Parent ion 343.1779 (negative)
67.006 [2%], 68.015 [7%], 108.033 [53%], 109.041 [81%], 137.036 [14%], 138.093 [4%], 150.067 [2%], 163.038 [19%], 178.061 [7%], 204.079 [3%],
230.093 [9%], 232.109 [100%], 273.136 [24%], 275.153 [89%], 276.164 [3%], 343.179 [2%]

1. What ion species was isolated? [M-H]-
2. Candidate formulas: C18H24N4O3 (+1.0 ppm), C16H29N2O4P (-3.8 ppm), C10H29ClN8OS (-6.3 ppm); 43 CHNOPSFCl formulas within 10 ppm
3. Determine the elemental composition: C18H24N4O3
4. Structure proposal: Cc1nc(C(=O)N2CC3(C)CN(C(=O)C4CC4)CC3(C)C2)cc(=O)[nH]1
5. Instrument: Bruker timsTOF Pro 2
6. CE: 60 eV
7. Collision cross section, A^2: 193.1
